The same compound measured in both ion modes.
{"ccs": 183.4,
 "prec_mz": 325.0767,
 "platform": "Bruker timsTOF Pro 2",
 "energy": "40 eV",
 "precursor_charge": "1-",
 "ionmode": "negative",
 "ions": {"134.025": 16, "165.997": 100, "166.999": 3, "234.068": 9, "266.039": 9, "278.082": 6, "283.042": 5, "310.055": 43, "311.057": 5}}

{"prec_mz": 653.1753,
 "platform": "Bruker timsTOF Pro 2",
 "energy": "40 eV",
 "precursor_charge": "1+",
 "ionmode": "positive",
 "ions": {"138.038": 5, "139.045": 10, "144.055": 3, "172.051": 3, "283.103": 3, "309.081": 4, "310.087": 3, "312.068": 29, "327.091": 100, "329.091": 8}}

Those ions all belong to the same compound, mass 326.0840 from 325.0767 as [M-H]-, 326.0840 from 653.1753 as [2M+H]+.
Anyone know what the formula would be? C16H14N4O2S. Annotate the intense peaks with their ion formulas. from the [2M+H]+ precursor, 327.091 C16H15N4O2S+, 309.081 C16H13N4OS+, 172.051 C9H6N3O+, 138.038 C7H8NS+. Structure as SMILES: CS(=O)c1ccc(NC(=O)c2cc(-n3cccn3)ccn2)cc1. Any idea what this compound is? N-(4-methanesulfinylphenyl)-4-(1H-pyrazol-1-yl)pyridine-2-carboxamide.
